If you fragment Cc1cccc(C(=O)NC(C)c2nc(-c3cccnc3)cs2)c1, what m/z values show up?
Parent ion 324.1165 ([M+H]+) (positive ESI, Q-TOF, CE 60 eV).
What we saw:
strong (>30%): 91.0549 104.0500 119.0533 136.0221 163.0332 189.0490 190.0450
medium (5-30%): 92.0521 109.0111 118.0537 131.0609 135.0141 204.0598
